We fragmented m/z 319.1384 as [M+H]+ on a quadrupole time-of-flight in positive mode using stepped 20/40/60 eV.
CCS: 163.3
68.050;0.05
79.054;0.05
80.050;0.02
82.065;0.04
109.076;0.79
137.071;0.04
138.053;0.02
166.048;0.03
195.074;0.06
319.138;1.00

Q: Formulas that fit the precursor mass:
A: C13H17F3N4O2 (+2.4 ppm), C15H23FO4S (+3.2 ppm), C18H20ClFN2 (+3.8 ppm), C13H20F2N4OS (-4.6 ppm), C15H18N4O4 (-5.3 ppm); 44 CHNOPSFCl formulas within 10 ppm
Q: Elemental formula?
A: C13H17F3N4O2
Q: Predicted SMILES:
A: Cc1cc(C)n(CC(=O)N2CC(C(N)=O)C(C(F)(F)F)C2)n1
